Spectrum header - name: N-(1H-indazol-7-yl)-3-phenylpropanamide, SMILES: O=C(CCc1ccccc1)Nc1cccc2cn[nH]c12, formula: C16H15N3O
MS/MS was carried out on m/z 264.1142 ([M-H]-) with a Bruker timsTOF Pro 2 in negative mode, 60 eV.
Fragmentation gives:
91.030 0.093;
104.038 0.040;
104.050 0.102;
115.029 0.037 "C7H3N2-";
130.041 0.050 "C7H4N3-";
131.049 1.000 "C9H7O-";
158.035 0.105 "C8H4N3O-";
172.050 0.049 "C9H6N3O-"
CCS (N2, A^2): 167.2
